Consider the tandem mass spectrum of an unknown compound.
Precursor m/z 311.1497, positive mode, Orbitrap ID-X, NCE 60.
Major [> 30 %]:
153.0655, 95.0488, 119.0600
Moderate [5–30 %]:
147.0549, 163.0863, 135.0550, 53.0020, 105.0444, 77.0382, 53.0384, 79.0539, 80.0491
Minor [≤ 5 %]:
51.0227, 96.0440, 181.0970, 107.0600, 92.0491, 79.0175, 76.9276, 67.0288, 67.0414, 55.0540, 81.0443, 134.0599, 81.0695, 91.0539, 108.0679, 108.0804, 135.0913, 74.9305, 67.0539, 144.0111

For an [M+H]+ ion, the uncharged species has mass 311.1497 - 1.0073 = 310.1424 Da.
18 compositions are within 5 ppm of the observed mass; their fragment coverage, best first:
C17H18N4O2 -1.8 ppm, 99%
C8H20FN8O2P -2.1 ppm, 72%
C10H15FN10O +3.2 ppm, 69%
Fragment-based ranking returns C17H18N4O2; error = -1.8 ppm, RDBE = 11.
Working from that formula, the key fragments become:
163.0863 C9H11N2O+, loss of C8H8N2O
147.0549 C8H7N2O+, loss of C9H12N2O
135.0550 C7H7N2O+, loss of C10H12N2O
119.0600 C7H7N2+, loss of C10H12N2O2
105.0444 C6H5N2+, loss of C11H14N2O2
79.0539 C6H7+, loss of C11H12N4O2
77.0382 C6H5+, loss of C11H14N4O2; phenyl
Thus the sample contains 4-(3-cyclopropyl-1-ethyl-1H-pyrazole-5-carbonyl)-1,2,3,4-tetrahydroquinoxalin-2-one (C17H18N4O2), drawn as CCn1nc(C2CC2)cc1C(=O)N1CC(=O)Nc2ccccc21.
